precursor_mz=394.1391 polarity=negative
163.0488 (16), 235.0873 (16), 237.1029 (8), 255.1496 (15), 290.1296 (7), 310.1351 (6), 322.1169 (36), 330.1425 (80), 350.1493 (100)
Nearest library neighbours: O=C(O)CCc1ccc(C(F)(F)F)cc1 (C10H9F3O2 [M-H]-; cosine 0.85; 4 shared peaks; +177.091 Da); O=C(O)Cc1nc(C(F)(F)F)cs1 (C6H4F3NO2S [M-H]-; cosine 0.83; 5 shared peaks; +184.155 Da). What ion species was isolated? [M-H]-. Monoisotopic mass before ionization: 395.1457. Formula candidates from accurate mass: C12H26ClF3N5O2P (-0.2 ppm), C19H20F3N3O3 (+1.8 ppm), C10H25F3N7O2PS (-4.1 ppm), C13H23ClFN7O4 (-5.1 ppm), C22H17N7O (-7.8 ppm); 127 CHNOPSFCl formulas within 10 ppm. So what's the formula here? C19H20F3N3O3. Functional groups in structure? carboxylic acid; amide; benzene ring; piperidine; pyrazole; trifluoromethyl. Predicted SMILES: CCn1ncc(C(=O)N2CCC(C(=O)O)(c3ccccc3)CC2)c1C(F)(F)F. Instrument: Bruker timsTOF Pro 2. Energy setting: 20 eV. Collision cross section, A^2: 210.9.
